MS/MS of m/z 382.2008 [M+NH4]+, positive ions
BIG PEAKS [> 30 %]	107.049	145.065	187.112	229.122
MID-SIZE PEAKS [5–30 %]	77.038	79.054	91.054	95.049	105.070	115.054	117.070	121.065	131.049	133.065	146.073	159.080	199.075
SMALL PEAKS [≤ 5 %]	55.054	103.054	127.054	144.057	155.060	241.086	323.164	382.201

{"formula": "C23H24O4", "rdbe": "12", "class": "Benzenoids > Benzene and substituted derivatives > Diphenylmethanes", "smiles": "CC(=O)Oc1ccc(C(=C2CCCCC2)c2ccc(OC(C)=O)cc2)cc1", "name": "cyclofenil", "instrument": "Orbitrap ID-X, MSn scans merged into one pseudo-MS2", "collision_energy": "merged NCE 20/30/40/60"}
